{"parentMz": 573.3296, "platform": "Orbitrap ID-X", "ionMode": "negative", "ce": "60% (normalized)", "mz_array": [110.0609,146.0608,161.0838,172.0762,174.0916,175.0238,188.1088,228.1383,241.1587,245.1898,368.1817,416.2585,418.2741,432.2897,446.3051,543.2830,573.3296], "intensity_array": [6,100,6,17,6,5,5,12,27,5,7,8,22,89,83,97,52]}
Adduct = [M-H]-
Neutral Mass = 574.3382
Precursor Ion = C33H44F3N2O3-
Fragments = 543.2830 C31H38F3N2O3-, 432.2897 C29H38NO2-, 146.0608 C9H8NO-
Formula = C33H45F3N2O3
Rdbe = 11
Groups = amide, ketone, nitrile, trifluoromethyl
Smiles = C12(C)CCC3C(C)(C)C(=O)C(C#N)=CC3(C)C1CC(=O)C1C3CC(C)(C)CCC3(C(=O)NCC(F)(F)F)CCC12C
Name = CDDO-dhTFEA
